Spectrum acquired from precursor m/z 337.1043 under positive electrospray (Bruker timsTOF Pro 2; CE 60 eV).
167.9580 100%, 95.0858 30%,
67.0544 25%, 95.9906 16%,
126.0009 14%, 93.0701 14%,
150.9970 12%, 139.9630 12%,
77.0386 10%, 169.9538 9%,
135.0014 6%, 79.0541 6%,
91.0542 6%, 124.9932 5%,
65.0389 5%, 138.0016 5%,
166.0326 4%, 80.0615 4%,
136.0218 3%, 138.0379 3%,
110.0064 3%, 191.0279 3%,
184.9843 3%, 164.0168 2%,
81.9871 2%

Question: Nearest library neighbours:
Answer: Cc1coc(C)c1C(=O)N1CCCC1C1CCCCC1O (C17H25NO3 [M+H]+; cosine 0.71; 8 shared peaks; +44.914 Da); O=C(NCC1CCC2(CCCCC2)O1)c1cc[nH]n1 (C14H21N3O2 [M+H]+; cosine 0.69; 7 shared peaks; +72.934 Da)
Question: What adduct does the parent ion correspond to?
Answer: [M+H]+
Question: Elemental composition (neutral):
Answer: C16H20N2O2S2
Question: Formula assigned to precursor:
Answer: C16H21N2O2S2+
Question: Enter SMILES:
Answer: C1CCCCC1(O)CSc1nc2sccc2c(=O)n1CC=C
